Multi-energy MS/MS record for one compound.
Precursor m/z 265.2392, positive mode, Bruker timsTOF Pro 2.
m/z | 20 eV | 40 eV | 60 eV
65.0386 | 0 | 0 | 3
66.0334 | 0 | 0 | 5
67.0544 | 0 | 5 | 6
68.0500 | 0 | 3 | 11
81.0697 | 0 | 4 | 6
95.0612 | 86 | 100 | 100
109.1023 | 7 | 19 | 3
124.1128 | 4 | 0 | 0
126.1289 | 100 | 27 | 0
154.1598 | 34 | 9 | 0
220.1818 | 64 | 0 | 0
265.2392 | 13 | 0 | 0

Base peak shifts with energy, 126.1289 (C8H16N+) first, then 95.0612 (C5H7N2+) at the top of the ramp.
Question: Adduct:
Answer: [M+H]+
Question: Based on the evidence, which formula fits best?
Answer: C15H28N4
Question: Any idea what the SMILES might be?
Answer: Cc1n[nH]cc1CNCC1(N(C)C)CCCCCC1
